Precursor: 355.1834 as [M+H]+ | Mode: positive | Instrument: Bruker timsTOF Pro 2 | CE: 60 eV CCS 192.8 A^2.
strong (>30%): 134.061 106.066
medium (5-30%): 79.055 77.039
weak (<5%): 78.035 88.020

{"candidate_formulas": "C18H24F2N2O3 (+1.8 ppm), C16H26F4N2S (+2.4 ppm), C15H31ClN2O3S (+4.9 ppm), C26H23F (-6.4 ppm), C16H23F5N2O (+8.7 ppm); 50 CHNOPSFCl formulas within 10 ppm", "formula": "C18H24F2N2O3", "fragments": "134.061 C8H8NO+, 106.066 C7H8N+, 77.039 C3H6FO+", "smiles": "Cc1cc(C(=O)N2CCC(OC(F)F)C2)ccc1NC(=O)CC(C)C", "name": "N-{4-[(3S)-3-(difluoromethoxy)pyrrolidine-1-carbonyl]-2-methylphenyl}-3-methylbutanamide"}
